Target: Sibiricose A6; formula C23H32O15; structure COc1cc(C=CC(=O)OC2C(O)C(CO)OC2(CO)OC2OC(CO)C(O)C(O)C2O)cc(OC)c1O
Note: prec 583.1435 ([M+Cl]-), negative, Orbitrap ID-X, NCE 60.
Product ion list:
strong (>30%): 190.027 205.051
medium (5-30%): 59.014 71.014 89.024 101.024 119.035 164.048 175.004
